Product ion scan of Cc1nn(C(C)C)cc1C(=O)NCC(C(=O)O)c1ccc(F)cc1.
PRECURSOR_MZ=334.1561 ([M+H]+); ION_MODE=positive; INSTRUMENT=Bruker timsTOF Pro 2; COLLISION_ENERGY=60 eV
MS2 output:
ProductMz: 146.0406, 121.0450, 109.0400, 101.0387, 97.0453, 83.0601, 82.0529, 82.0289
intensity: 0.05, 0.05, 1.00, 0.02, 0.03, 0.03, 0.04, 0.04
assignment: C9H5FN+, C8H6F+, C5H5N2O+, C8H5+, C6H6F+, C4H7N2+, C4H6N2+, -
CCS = 182.7
